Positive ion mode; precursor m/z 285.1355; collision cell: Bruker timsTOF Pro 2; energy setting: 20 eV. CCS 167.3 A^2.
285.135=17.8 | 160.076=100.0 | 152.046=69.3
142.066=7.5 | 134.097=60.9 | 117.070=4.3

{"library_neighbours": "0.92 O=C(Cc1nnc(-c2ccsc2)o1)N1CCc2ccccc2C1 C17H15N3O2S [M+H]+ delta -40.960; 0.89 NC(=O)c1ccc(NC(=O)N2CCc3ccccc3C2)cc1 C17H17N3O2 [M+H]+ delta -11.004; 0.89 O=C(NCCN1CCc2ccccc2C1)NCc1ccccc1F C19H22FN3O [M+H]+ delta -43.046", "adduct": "[M+H]+", "formula": "C15H16N4O2", "fragments": "160.076 C10H10NO+, 152.046 C6H6N3O2+, 142.066 C10H8N+, 134.097 C9H12N+, 117.070 C9H9+", "rdbe": "10", "smiles": "c1cnc(NC(=O)N2CCc3ccccc3C2)c(=O)n1C", "name": "N-(4-methyl-3-oxo-3,4-dihydropyrazin-2-yl)-1,2,3,4-tetrahydroisoquinoline-2-carboxamide"}
